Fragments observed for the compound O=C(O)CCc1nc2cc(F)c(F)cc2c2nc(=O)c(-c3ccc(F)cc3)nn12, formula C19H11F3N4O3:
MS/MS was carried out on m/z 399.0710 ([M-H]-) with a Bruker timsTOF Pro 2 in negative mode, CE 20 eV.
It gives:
mz | 399.0706 | 355.0809 | 327.0655 | 312.0753 | 234.0485 | 191.0424
abundance | 21 | 100 | 15 | 5 | 68 | 3
